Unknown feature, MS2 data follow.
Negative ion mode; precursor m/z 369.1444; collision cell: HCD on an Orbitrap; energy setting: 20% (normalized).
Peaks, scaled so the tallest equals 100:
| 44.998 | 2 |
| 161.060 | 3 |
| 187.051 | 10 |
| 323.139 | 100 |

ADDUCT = [M+HCOO]-
NEUTRAL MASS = 324.1474
FRAGMENTS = 323.139 C19H19N2O3-; 187.051 C10H7N2O2-
FORMULA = C19H20N2O3
GROUPS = amide; lactam; methoxy; benzene ring
SMILES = COc1cc(CC(=O)Nc2cccc3c2CCNC3=O)ccc1C
